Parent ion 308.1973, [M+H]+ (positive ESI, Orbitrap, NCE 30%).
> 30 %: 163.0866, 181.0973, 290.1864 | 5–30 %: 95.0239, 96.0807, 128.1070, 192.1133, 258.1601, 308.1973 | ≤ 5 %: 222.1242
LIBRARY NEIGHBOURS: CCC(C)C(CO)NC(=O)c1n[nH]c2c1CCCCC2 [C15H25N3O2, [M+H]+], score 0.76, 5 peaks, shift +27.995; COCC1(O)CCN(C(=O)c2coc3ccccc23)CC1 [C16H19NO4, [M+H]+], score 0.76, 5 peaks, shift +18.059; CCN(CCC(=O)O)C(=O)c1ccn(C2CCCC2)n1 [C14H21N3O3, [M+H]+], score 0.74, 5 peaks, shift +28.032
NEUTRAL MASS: 307.1896
CANDIDATE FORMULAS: C16H25N3O3 (+1.4 ppm), C14H30NO4P (-4.0 ppm), C11H26ClN7O (+4.2 ppm); 8 CHNOPSFCl formulas within 5 ppm
FORMULA: C16H25N3O3
RDBE: 6
SMILES: COCC1(O)CCN(C(=O)c2ccn(C3CCCC3)n2)CC1
